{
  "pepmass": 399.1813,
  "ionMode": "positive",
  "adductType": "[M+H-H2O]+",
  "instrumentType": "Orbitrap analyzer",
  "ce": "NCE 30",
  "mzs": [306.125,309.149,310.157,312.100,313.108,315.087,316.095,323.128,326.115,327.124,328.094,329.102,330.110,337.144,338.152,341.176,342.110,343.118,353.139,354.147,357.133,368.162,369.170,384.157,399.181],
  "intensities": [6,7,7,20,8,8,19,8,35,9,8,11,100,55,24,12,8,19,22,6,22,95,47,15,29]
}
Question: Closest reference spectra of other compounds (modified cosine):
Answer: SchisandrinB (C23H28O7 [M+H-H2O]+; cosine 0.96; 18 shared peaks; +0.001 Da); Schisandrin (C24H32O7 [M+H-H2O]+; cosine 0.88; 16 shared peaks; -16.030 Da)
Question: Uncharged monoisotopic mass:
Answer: 416.1835
Question: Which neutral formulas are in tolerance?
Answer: C16H34ClN2O6P (+0.7 ppm), C23H28O7 (+2.6 ppm), C17H30F2O9 (-2.9 ppm), C13H27ClF2N8O3 (-4.0 ppm); 64 CHNOPSFCl formulas within 5 ppm
Question: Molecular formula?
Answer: C23H28O7
Question: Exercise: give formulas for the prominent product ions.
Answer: 369.170 C22H25O5+, 368.162 C22H24O5+, 357.133 C20H21O6+, 353.139 C21H21O5+, 338.152 C21H22O4+, 337.144 C21H21O4+, 330.110 C18H18O6+, 326.115 C19H18O5+
Question: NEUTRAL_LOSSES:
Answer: CH2O (formaldehyde) to 369.170
Question: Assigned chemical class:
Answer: Phenylpropanoids and polyketides / Tannins
Question: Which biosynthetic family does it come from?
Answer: Shikimates and Phenylpropanoids; Lignans
Question: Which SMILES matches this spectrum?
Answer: COc1cc2c(c(OC)c1OC)-c1c(cc3c(c1OC)OCO3)CC(C)C(C)C2O
Question: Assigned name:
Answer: Gomisin O
Question: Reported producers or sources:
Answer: Schisandra chinensis, Schisandra sphenanthera, Schisandra neglecta and 5 more
